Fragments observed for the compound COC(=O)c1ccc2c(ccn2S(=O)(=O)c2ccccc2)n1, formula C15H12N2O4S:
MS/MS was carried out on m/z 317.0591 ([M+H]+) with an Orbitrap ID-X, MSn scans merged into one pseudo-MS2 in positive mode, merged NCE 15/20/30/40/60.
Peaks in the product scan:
317.059 (100), 275.049 (92), 134.047 (92), 303.044 (75), 95.049 (48), 141.000 (32), 77.038 (28), 105.045 (22)
116.037 (20), 193.076 (15), 125.005 (15), 62.015 (9), 257.038 (8), 192.068 (8), 166.065 (8), 89.026 (8)
149.035 (7), 53.039 (7), 97.011 (4), 189.048 (3)
